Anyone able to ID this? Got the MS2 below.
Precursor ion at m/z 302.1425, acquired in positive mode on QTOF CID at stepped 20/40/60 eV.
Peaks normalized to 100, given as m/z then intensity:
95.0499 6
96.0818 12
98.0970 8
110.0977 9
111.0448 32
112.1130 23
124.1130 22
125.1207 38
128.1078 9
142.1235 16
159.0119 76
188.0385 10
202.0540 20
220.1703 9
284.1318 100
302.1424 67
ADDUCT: [M+H]+
FRAGMENTS: 284.1318 C14H22NO3S+, 159.0119 C6H7O3S+, 125.1207 C8H15N+, 124.1130 C8H14N+, 112.1130 C7H14N+
NEUTRAL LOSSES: H2O (water) to 284.1318
FORMULA: C14H23NO4S
SMILES: Cc1cc(S(=O)(=O)N2CCCC(CCO)CC2)c(C)o1
